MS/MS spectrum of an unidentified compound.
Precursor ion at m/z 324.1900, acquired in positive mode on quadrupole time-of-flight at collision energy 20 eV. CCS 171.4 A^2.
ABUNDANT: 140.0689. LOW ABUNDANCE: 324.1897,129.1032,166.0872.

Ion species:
[M+H]+
Formula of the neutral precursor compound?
C14H24F3N3O2
Canonical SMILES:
C(C)(C)CC1C(=O)NCCN1C(=O)C(C)N(C)CC(F)(F)F
